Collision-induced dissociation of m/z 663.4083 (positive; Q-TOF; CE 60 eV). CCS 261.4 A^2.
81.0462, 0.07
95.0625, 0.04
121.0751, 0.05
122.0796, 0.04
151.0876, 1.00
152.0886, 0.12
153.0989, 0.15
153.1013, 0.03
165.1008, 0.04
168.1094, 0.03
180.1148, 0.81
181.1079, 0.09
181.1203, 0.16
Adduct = [2M+H]+
Formula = C17H25N5O2
Fragments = 180.1148 C9H14N3O+, 165.1008 C9H13N2O+, 151.0876 C8H11N2O+, 121.0751 C7H9N2+, 81.0462 C4H5N2+
Smiles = CCn1nc(C)c(C(=O)NCC2CCCOC2c2cn[nH]c2)c1C
